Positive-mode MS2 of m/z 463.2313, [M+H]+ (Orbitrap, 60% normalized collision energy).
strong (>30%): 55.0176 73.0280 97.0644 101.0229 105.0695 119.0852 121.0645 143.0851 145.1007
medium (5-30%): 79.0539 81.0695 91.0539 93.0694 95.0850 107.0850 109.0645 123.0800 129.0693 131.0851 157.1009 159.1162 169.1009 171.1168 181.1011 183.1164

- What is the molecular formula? C25H34O8
- Assigned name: hydrocortisone hemisuccinate
- Output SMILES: CC12CCC(=O)C=C1CCC1C2C(O)CC2(C)C1CCC2(O)C(=O)COC(=O)CCC(=O)O
